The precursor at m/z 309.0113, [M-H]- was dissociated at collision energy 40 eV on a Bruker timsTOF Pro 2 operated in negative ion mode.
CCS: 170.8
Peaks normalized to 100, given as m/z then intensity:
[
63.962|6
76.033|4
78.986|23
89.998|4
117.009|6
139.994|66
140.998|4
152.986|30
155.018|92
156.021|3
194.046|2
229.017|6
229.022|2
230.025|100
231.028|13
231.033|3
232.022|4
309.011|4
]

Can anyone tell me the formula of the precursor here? C13H10ClN2O3S-. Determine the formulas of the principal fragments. 155.018 C7H7O2S-, 152.986 C6H2ClN2O-, 117.009 C6HN2O-, 78.986 CH3O2S-, 63.962 O2S-. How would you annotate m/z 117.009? C6HN2O-. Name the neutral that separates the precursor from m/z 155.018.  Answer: C6H3ClN2O. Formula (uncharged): C13H11ClN2O3S. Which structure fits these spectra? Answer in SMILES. CS(=O)(=O)c1ccc(C(=O)Nc2ccc(Cl)cn2)cc1.
